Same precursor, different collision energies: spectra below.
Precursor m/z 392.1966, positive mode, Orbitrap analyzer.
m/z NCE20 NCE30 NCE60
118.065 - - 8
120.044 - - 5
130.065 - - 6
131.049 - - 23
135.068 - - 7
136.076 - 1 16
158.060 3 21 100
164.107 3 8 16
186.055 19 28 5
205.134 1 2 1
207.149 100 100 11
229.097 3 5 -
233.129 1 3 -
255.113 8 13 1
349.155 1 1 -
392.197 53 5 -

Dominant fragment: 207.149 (C12H19N2O+) at low energy, 158.060 (C10H8NO+) at high energy.
1. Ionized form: [M+H]+
2. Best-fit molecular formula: C23H25N3O3
3. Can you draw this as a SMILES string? CCOc1ccccc1N1CCN(C(=O)Cc2cc3ccccc3c(=O)[nH]2)CC1
